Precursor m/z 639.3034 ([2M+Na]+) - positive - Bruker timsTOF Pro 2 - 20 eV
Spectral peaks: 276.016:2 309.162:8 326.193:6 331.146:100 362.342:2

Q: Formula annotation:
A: C16H24N2O2S
Q: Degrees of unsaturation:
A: 6
